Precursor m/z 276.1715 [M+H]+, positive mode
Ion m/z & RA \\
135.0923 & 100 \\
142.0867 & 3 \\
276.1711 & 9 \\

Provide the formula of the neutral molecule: C15H21N3O2
Looking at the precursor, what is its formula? C15H22N3O2+
Note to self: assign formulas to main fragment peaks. 142.0867 C7H12NO2+; 135.0923 C8H11N2+
How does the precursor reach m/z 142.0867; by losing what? C8H10N2
Structure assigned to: N-(1-methyl-4,5,6,7-tetrahydro-1H-indazol-4-yl)-5-oxaspiro[2.4]heptane-1-carboxamide
Canonical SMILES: Cn1ncc2c1CCCC2NC(=O)C1CC12CCOC2
Instrument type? Bruker timsTOF Pro 2
Energy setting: 20 eV
CCS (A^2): 165.8
